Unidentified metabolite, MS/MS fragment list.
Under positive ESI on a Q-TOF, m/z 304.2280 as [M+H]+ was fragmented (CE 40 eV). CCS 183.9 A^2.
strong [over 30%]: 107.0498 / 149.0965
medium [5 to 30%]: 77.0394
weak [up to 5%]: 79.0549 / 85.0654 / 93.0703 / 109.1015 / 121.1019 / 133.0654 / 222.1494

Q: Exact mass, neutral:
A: 303.2198
Q: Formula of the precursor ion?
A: C19H30NO2+
Q: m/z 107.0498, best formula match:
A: C7H7O+
Q: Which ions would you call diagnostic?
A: 77.0394 = phenyl
Q: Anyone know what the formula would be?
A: C19H29NO2
Q: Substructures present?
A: secondary amine, benzene ring
Q: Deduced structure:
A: CC(C)Oc1cccc(CNC2CCOC3(CCCC3)C2)c1
